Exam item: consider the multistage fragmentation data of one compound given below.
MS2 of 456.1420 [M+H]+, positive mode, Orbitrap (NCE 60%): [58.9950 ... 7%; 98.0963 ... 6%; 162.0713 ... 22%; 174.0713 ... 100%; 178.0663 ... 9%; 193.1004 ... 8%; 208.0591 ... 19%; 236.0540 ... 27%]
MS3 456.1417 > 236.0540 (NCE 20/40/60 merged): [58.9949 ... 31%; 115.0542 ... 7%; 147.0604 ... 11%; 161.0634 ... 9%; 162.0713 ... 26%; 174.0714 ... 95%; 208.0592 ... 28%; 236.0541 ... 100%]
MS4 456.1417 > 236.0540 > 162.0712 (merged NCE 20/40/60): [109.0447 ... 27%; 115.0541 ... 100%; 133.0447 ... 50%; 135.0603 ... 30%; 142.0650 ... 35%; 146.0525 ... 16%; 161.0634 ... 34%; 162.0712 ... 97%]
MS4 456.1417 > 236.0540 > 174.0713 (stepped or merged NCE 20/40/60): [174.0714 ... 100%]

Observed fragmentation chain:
C20H27FN3O4S2+ -(C8H16N2O3S)-> C12H11FNOS+ -(C2H2OS)-> C10H9FN+
C20H27FN3O4S2+ -(C8H16N2O3S)-> C12H11FNOS+ -(CH2OS)-> C11H9FN+
- What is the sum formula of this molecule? C20H26FN3O4S2
- Which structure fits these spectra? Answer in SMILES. CS(=O)(=O)NCC1CCCCN1C(=O)C1CSC2(c3ccc(F)cc3)CCC(=O)N12
